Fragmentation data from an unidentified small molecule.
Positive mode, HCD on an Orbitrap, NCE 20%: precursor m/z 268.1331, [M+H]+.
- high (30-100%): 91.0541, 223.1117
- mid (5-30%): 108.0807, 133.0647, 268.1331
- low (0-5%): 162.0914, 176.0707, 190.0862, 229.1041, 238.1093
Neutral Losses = CH3NO (formamide (or NH3 + CO)) to 223.1117; C6H6 (benzene) to 190.0862
Formula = C17H17NO2
Groups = amide, benzene ring
Smiles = O=C(NCc1ccccc1)C1CCOc2ccccc21
